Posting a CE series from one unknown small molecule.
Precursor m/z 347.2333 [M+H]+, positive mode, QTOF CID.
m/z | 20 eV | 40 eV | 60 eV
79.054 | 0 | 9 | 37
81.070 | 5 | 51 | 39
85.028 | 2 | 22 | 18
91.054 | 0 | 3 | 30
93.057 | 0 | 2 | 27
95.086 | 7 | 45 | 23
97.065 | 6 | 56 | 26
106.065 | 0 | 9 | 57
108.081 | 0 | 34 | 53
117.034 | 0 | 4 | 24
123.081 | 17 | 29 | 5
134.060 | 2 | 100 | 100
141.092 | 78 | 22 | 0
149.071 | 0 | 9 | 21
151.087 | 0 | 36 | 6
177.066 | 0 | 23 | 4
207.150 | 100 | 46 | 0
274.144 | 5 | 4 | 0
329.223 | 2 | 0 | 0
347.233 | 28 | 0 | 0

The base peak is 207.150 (C12H19N2O+) when the collision energy is low and 134.060 (C8H8NO+) when it is high.
1. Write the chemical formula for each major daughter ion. 207.150 C12H19N2O+, 177.066 C9H9N2O2+, 151.087 C8H11N2O+, 149.071 C8H9N2O+, 141.092 C8H13O2+, 134.060 C8H8NO+, 123.081 C8H11O+, 117.034 C8H5O+
2. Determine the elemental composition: C20H30N2O3
3. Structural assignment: CCC(C)NC(=O)c1ccc(NC(=O)CCC2CCCCO2)c(C)c1
